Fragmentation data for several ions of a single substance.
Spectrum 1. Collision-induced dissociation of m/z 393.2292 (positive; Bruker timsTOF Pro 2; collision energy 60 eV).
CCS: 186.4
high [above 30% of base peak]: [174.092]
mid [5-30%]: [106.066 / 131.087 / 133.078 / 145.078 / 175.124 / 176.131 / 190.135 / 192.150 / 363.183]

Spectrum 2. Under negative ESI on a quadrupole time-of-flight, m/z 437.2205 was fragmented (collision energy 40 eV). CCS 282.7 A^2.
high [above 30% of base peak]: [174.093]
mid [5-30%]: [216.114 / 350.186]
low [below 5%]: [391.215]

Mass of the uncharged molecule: 392.2219 from 393.2292 as [M+H]+; 392.2223 from 437.2205 as [M+HCOO]-.
1. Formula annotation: C23H28N4O2
2. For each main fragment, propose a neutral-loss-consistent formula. from the [M+H]+ precursor, 176.131 C11H16N2+, 175.124 C11H15N2+, 174.092 C11H12NO+, 145.078 C9H9N2+, 106.066 C7H8N+
3. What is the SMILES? c1c(CNC(=O)Cc2ccc(N3CCCC3=O)cc2)ccnc1N1CCCCC1
